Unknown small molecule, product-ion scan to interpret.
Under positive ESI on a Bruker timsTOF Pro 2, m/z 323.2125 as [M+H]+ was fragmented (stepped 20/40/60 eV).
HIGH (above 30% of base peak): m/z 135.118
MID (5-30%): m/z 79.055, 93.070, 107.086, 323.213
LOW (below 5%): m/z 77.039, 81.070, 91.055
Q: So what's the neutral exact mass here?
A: 322.2045
Q: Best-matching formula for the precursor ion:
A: C21H27N2O+
Q: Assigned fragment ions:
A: 135.118 C10H15+, 107.086 C8H11+, 93.070 C7H9+
Q: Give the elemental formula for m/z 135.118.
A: C10H15+
Q: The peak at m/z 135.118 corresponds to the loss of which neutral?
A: C11H12N2O
Q: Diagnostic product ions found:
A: 77.039 = phenyl
Q: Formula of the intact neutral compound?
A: C21H26N2O
Q: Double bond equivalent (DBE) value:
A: 10
Q: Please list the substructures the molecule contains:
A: amide, benzene ring, indole
Q: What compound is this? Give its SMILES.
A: O=C(CCn1ccc2ccccc21)NC12CC3CC(CC(C3)C1)C2
